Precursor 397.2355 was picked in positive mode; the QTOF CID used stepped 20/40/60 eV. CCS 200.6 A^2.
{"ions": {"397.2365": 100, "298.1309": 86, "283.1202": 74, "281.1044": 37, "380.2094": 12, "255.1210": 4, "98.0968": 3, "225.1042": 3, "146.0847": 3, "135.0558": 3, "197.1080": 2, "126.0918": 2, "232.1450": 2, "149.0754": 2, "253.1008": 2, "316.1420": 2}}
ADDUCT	[M+H]+
FORMULA	C21H28N6O2
PRECURSOR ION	C21H29N6O2+
FRAGMENTS	298.1309 C15H16N5O2+; 283.1202 C15H15N4O2+; 281.1044 C15H13N4O2+
SMILES	CC1CCN(C(=O)c2ccc(N3CCCC(c4cc(C(N)=O)[nH]n4)C3)nc2)CC1
